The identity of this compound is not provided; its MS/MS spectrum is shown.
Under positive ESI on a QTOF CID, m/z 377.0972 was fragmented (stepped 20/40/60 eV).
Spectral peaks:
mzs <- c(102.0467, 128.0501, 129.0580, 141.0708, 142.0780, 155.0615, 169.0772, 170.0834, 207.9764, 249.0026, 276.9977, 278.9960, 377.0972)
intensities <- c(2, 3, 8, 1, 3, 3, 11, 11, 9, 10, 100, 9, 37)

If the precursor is [M+H]+, then M = 377.0972 - 1.0073 = 376.0899 Da.
Elemental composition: C17H21BrN4O, +0.1 ppm, RDBE 9.
Reading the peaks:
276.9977 C12H10BrN2O+, loss of C5H12N2
249.0026 C11H10BrN2+, loss of C6H12N2O
170.0834 C11H10N2+, loss of C6H12BrN2O
169.0772 C11H9N2+, loss of C6H13BrN2O
155.0615 C10H7N2+, loss of C7H15BrN2O
129.0580 C9H7N+, loss of C8H15BrN3O
Parts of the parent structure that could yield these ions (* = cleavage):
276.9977 *C(=O)c1ccc(-n2nc(C)c(Br)c2C)cc1
249.0026 *c1ccc(-n2nc(C)c(Br)c2C)cc1
170.0834 *c1ccc(-n2nc(C)c(*)c2C)cc1
169.0772 *c1ccc(-n2nc(C)c(*)c2C)cc1
Assigned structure Cc1nn(-c2ccc(C(=O)N3CCC(CN)C3)cc2)c(C)c1Br; molecular formula C17H21BrN4O.
